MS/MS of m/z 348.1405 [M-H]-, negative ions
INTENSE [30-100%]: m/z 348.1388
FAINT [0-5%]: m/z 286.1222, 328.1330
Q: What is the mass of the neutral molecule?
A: 349.1478
Q: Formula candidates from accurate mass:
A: C22H20FNO2 (-0.1 ppm), C11H25F2N3O5S (-1.5 ppm), C13H23N3O8 (-2.1 ppm), C16H26Cl2FN3 (-2.9 ppm); 28 CHNOPSFCl formulas within 5 ppm
Q: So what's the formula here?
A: C22H20FNO2
Q: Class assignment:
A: Biphenyls and derivatives
Q: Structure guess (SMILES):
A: O=C(CCCc1ccc(-c2ccccc2F)cc1)Nc1ccc(O)cc1
Q: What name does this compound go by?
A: CMPD1
Q: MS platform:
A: Orbitrap ID-X
Q: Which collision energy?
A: NCE 20
